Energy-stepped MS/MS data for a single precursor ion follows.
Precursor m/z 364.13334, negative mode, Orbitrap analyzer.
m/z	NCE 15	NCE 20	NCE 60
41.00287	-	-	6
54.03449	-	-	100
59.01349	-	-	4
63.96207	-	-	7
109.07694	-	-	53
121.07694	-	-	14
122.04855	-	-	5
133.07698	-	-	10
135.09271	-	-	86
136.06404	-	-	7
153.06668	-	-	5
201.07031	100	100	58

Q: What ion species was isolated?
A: [M-H]-
Q: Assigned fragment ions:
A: 201.07031 C8H13N2O2S-, 135.09271 C8H11N2-, 121.07694 C7H9N2-, 109.07694 C6H9N2-
Q: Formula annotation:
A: C17H23N3O4S
Q: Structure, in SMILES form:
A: CCc1nn(C)c(CC)c1S(=O)(=O)NC(C(=O)O)c1cccc(C)c1
